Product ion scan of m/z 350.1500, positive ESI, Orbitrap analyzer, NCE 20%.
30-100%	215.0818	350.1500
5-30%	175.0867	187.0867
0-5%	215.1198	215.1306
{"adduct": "[M+H]+", "neutral_mass": "349.1426", "candidate_formulas": "C20H19N3O3 (+0.2 ppm), C9H24FN5O6S (-1.2 ppm), C15H28ClN3S2 (+4.0 ppm); 29 CHNOPSFCl formulas within 5 ppm", "formula": "C20H19N3O3", "fragments": "215.0818 C12H11N2O2+, 187.0867 C11H11N2O+, 175.0867 C10H11N2O+", "rdbe": "13", "smiles": "CCc1nc(OCC(=O)Nc2cccc(C(C)=O)c2)c2ccccc2n1"}
